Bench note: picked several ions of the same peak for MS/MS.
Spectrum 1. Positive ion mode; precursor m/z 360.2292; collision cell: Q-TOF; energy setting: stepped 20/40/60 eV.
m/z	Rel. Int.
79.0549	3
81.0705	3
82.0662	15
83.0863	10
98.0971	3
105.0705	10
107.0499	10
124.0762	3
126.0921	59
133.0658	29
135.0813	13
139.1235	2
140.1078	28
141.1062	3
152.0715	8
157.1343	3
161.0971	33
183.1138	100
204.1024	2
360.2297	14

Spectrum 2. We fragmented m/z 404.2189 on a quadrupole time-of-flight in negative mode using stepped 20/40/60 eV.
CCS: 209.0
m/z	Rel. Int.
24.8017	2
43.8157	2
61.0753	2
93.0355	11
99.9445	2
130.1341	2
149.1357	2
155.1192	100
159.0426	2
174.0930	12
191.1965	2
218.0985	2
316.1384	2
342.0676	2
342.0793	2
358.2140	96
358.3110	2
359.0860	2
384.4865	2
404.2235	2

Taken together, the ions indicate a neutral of 359.2219 from 360.2292 as [M+H]+; 359.2207 from 404.2189 as [M+HCOO]-.
Which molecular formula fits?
C20H29N3O3
Label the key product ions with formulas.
from the [M+H]+ precursor, 183.1138 C9H15N2O2+, 161.0971 C11H13O+, 140.1078 C8H14NO+, 133.0658 C9H9O+, 126.0921 C7H12NO+
Propose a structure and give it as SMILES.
CCOc1ccc(C2CC2NC(=O)N2CCC(CC(=O)NC)CC2)cc1
